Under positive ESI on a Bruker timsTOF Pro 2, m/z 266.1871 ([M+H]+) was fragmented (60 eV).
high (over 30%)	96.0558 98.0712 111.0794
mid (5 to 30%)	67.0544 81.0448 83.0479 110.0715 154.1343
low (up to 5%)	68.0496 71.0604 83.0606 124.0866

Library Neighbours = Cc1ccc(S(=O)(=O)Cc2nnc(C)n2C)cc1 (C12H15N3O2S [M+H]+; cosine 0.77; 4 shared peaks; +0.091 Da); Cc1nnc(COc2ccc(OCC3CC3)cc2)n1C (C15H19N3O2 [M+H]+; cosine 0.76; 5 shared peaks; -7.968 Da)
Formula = C14H23N3O2
Fragments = 154.1343 C8H16N3+; 110.0715 C5H8N3+; 98.0712 C4H8N3+; 96.0558 C4H6N3+; 81.0448 C4H5N2+
Groups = amide; pyrazole
Name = N-[1-methyl-3-(2-methylpropyl)-1H-pyrazol-5-yl]oxane-4-carboxamide
Smiles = O=C(Nc1cc(CC(C)C)nn1C)C1CCOCC1
